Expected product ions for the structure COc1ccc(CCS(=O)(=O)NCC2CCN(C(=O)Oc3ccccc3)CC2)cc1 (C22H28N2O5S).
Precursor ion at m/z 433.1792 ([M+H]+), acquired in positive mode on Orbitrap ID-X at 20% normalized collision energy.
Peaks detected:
s (30-100%): 135.0805 [C9H11O+]
m (5-30%): 357.1479 [C16H25N2O5S+] 339.1374 [C16H23N2O4S+] 228.0692 [C10H14NO3S+]
w (0-5%): 275.1759
